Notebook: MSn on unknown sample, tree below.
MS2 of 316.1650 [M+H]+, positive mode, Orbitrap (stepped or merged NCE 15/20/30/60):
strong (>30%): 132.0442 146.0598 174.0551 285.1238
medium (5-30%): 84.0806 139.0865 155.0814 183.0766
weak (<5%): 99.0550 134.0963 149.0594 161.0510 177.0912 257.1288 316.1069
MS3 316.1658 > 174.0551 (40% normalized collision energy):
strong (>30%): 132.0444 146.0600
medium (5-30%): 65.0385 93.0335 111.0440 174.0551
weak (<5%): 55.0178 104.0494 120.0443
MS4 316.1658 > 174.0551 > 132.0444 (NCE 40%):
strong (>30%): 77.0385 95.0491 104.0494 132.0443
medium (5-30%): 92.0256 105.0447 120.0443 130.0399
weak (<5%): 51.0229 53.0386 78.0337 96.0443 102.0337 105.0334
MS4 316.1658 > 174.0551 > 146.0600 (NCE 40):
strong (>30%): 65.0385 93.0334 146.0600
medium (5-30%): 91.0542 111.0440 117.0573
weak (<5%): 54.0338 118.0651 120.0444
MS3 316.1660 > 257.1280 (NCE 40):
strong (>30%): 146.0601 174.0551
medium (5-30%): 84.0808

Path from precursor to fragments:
C17H22N3O3+ -(C7H14N2O)-> C10H8NO2+ -(C2H2O)-> C8H6NO+
C17H22N3O3+ -(C7H14N2O)-> C10H8NO2+ -(CO)-> C9H8NO+
C17H22N3O3+ -(C2H5NO)-> C15H17N2O2+
Determine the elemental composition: C17H21N3O3
Give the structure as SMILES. CNC(=O)C1CCCCN1C(=O)CCc1nc2ccccc2o1
